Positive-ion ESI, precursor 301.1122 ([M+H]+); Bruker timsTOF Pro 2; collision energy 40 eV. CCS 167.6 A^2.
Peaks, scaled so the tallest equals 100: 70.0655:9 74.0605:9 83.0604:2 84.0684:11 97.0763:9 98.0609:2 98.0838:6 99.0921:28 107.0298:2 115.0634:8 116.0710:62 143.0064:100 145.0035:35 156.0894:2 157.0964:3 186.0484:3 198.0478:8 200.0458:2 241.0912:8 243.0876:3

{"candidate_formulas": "C15H22ClO2P (+1.1 ppm), C9H15F3N4O4 (+1.3 ppm), C14H18ClFN2O2 (+2.8 ppm), C8H13FN10S (+6.6 ppm); 41 CHNOPSFCl formulas within 10 ppm", "formula": "C14H18ClFN2O2", "fragments": "241.0912 C12H15ClFN2+, 143.0064 C7H5ClF+, 116.0710 C5H10NO2+, 99.0921 C5H11N2+, 97.0763 C5H9N2+, 84.0684 C4H8N2+, 74.0605 C3H8NO+, 70.0655 C4H8N+", "name": "3-{4-[(2-chloro-6-fluorophenyl)methyl]piperazin-1-yl}propanoic acid", "smiles": "N1(CCC(=O)O)CCN(Cc2c(F)cccc2Cl)CC1"}
